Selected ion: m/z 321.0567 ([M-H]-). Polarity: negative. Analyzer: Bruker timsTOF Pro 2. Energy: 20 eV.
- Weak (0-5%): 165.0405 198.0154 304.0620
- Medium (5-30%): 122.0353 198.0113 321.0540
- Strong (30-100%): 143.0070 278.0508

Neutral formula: C14H12ClFN4O2
Substructures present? amide; benzene ring; aryl fluoride; aryl chloride
Compound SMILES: NC(=O)c1nccnc1C(=O)NCCc1ccc(F)cc1Cl
